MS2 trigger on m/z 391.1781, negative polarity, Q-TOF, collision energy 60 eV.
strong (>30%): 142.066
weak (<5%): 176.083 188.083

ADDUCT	[M-H]-
FORMULA	C22H24N4O3
FRAGMENTS	142.066 C10H8N-
GROUPS	amide; benzene ring; morpholine; pyrimidine
SMILES	Cc1nc(N2CCOCC2)[nH]c(=O)c1CCC(=O)Nc1cccc2ccccc12
NAME	3-[4-methyl-2-(morpholin-4-yl)-6-oxo-1,6-dihydropyrimidin-5-yl]-N-(naphthalen-1-yl)propanamide
